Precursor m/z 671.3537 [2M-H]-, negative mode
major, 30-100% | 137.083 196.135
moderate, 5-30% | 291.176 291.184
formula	C16H24N4O4
fragments	291.184 C15H23N4O2-; 196.135 C11H18NO2-; 137.083 C6H9N4-
smiles	Cc1nnc2n1CC(C(=O)O)N(C(=O)COC1CCCCC1C)C2
instrument	Bruker timsTOF Pro 2
collision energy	60 eV
ccs	255.1
